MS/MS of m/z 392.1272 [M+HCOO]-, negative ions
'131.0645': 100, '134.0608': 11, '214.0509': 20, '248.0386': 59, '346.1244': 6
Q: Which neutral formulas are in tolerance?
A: C19H22ClNO3 (+0.5 ppm), C10H15F6N7 (-0.9 ppm), C17H21N3O3S (-3.9 ppm); 36 CHNOPSFCl formulas within 5 ppm
Q: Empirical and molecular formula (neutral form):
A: C17H21N3O3S
Q: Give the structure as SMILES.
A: CCN=C1SC(CC(=O)Nc2ccc(C(C)=O)cc2)C(=O)N1CC
Q: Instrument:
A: Orbitrap ID-X
Q: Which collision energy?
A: 30% (normalized)
